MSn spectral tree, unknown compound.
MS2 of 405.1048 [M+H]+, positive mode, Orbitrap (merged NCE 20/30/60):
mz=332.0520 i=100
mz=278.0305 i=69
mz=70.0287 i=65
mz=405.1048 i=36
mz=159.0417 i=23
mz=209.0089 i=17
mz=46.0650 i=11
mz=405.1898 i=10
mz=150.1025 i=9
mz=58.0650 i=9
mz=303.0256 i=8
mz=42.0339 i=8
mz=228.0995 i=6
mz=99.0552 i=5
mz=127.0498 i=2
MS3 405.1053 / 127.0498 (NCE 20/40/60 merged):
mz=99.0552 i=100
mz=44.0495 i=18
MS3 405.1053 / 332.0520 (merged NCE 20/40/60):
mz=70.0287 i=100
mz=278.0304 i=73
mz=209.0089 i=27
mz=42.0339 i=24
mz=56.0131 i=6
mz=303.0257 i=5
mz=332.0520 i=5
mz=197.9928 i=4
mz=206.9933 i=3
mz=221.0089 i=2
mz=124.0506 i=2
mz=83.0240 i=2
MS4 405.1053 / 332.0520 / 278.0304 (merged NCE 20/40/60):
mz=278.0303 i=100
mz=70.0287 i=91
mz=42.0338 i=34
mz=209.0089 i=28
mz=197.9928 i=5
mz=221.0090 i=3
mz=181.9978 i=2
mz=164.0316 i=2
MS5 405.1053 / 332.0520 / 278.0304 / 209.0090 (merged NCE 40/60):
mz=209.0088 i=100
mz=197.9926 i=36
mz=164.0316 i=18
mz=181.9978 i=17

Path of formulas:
C15H17ClF3N6O2+, minus C3H7NO gives C12H10ClF3N5O+
1. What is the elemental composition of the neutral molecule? C15H16ClF3N6O2
2. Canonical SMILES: CN(C)C(=O)Cn1nc2n(c1=O)CCN(c1ncc(C(F)(F)F)cc1Cl)C2
